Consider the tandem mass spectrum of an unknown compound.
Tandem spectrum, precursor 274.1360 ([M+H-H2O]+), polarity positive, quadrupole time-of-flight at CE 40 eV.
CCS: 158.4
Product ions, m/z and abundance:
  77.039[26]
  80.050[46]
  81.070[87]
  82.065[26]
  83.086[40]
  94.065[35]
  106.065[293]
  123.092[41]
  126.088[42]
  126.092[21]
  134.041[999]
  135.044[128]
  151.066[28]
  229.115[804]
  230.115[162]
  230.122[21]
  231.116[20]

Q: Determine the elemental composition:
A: C15H18FN3O2
Q: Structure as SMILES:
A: C(#N)c1ccc(F)cc1CN1CCCC(O)(CC(N)=O)C1
